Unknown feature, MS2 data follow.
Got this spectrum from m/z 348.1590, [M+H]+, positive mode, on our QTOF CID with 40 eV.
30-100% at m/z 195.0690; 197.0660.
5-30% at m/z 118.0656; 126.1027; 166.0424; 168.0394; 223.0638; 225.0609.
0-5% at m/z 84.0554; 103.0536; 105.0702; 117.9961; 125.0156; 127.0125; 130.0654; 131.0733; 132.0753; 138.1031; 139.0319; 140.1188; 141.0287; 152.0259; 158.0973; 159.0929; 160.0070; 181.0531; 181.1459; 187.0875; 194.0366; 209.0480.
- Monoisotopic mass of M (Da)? 347.1513
- What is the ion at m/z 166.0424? C9H9ClN+
- Which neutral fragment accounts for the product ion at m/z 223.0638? C6H11N3
- Elemental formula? C17H22ClN5O
- Which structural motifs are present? lactam, tertiary amine, benzene ring, piperazine, aryl chloride
- Which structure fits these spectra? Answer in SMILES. N1CCN(Cc2nnc(C)n2CCC)C(c2ccccc2Cl)C1=O
- What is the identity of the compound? 3-(2-chlorophenyl)-4-[(5-methyl-4-propyl-4H-1,2,4-triazol-3-yl)methyl]piperazin-2-one
